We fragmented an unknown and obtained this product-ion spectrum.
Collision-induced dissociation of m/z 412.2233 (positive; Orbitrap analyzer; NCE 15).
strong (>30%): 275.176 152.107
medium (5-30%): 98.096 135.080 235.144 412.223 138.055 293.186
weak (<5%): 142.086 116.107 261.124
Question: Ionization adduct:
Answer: [M+H]+
Question: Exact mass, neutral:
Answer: 411.2158
Question: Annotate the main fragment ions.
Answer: 275.176 C16H23N2O2+; 235.144 C13H19N2O2+; 152.107 C9H14NO+; 135.080 C9H11O+; 98.096 C6H12N+
Question: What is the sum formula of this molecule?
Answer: C23H29N3O4
Question: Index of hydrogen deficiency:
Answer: 11
Question: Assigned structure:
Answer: COc1ccc(CCNC(=O)NC2CCCC(OC(=O)Nc3ccccc3)C2)cc1
